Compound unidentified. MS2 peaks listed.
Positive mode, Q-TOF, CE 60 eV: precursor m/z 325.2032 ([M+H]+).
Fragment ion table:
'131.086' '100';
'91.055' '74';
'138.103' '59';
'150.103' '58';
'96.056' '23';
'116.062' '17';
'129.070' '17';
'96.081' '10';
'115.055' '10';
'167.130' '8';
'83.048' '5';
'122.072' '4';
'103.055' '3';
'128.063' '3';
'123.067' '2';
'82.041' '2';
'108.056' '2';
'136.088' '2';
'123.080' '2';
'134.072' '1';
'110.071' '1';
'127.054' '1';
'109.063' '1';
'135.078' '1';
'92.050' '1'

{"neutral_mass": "324.1950", "precursor_ion": "C19H25N4O+", "fragments": "150.103 C8H12N3+, 138.103 C7H12N3+, 131.086 C10H11+, 96.056 C4H6N3+, 91.055 C7H7+", "formula": "C19H24N4O", "rdbe": "10", "groups": "amide, benzene ring", "smiles": "O=C(NCc1nnc2n1CCCCC2)C1CCCc2ccccc21"}
